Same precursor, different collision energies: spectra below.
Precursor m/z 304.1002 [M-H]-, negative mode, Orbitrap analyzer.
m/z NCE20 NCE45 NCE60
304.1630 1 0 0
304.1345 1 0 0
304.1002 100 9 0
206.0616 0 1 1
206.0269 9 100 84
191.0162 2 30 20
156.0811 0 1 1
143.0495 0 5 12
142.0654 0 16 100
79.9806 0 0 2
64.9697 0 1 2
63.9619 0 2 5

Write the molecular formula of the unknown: C16H19NO3S. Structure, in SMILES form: c1cccc2ccc(S(=O)(=O)NCC3(O)CCCC3)cc12.
